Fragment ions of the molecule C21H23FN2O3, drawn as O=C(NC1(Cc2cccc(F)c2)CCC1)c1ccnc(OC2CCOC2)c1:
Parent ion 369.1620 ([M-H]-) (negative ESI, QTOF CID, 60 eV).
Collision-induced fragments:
(89.0397, 15)
(93.0224, 64)
(109.0459, 100)
(135.0245, 7)
(136.0401, 5)
(161.0339, 3)
(164.0707, 20)
(230.0628, 6)
